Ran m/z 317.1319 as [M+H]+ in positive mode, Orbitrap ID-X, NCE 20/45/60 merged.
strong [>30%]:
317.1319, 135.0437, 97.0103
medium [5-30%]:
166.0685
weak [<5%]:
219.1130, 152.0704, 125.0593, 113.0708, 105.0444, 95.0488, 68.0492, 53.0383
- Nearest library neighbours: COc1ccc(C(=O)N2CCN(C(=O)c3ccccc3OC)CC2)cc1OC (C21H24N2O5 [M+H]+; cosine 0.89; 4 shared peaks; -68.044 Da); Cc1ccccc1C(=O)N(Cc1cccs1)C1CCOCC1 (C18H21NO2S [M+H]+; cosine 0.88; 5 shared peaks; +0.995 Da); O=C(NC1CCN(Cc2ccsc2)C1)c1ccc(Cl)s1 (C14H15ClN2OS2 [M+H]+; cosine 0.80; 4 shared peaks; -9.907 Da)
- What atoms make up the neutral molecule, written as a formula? C17H20N2O2S
- Formula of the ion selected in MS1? C17H21N2O2S+
- Formula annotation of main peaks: 219.1130 C12H15N2O2+; 166.0685 C9H12NS+; 135.0437 C8H7O2+; 97.0103 C5H5S+; 95.0488 C6H7O+
- Which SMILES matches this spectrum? COc1ccc(C(=O)NC2CCN(Cc3ccsc3)C2)cc1
